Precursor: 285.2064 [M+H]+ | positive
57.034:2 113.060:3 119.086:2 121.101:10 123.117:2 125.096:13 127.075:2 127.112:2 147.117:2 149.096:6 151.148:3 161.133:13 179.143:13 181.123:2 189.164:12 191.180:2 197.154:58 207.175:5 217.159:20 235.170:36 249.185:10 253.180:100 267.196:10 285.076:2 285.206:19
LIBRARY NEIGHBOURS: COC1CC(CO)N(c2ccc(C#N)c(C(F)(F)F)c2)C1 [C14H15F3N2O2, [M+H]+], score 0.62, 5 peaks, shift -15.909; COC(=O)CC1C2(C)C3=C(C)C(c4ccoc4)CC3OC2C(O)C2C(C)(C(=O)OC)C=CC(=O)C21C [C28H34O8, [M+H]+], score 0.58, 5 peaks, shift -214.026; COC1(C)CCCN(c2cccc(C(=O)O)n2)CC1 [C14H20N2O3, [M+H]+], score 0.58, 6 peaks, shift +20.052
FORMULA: C16H28O4
SMILES: CCCCCCC1OC23OC1CCC2CCC(O)C3O
INSTRUMENT: Orbitrap ID-X
COLLISION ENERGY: 15% (normalized)
